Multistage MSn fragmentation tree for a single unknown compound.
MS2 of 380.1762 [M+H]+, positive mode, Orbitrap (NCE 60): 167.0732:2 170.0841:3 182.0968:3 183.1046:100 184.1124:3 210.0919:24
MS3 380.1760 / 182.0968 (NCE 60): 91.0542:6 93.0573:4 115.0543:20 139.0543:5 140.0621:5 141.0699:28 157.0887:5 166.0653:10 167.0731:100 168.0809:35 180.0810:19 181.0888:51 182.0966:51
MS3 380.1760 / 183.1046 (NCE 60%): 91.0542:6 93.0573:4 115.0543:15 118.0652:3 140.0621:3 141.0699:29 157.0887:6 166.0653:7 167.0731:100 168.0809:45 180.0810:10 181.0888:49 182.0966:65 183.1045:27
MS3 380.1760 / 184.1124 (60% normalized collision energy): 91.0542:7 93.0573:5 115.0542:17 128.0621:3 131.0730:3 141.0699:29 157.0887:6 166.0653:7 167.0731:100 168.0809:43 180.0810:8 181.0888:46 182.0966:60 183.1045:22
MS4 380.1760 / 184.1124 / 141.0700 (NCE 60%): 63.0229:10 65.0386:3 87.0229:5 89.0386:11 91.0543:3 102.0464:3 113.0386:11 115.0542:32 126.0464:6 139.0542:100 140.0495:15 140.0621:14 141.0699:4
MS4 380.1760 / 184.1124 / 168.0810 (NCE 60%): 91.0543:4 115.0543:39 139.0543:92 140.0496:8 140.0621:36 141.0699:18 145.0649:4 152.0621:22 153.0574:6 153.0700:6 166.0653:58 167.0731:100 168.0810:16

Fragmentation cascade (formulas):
C25H22N3O+, minus C12H10N2O gives C13H12N+
C25H22N3O+, minus C12H9N2O gives C13H13N+
C25H22N3O+, minus C12H8N2O gives C13H14N+, minus C2H5N gives C11H9+
C25H22N3O+, minus C12H8N2O gives C13H14N+, minus CH4 gives C12H10N+
1. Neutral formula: C25H21N3O
2. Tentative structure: Cc1cc(-c2ccc(CC(=O)Nc3ccc(-c4cccnc4)cc3)cc2)ccn1
3. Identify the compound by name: Wnt-C59
